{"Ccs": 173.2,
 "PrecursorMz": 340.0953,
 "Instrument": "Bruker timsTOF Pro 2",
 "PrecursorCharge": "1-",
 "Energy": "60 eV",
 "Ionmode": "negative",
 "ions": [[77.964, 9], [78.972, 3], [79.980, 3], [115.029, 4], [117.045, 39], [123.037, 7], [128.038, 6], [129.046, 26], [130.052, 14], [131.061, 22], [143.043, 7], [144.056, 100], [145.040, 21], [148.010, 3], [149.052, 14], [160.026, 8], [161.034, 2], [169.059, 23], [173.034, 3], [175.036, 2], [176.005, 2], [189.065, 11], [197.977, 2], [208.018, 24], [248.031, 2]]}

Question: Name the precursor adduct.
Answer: [M-H]-
Question: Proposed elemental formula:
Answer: C12H18F3N3O3S
Question: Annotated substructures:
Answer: alcohol; sulfonamide; pyridine; trifluoromethyl
Question: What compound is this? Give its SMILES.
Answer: c1c(S(=O)(=O)NC(CC)CO)cnc(NCC)c1C(F)(F)F
Question: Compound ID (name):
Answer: 6-(ethylamino)-N-[(2R)-1-hydroxybutan-2-yl]-5-(trifluoromethyl)pyridine-3-sulfonamide
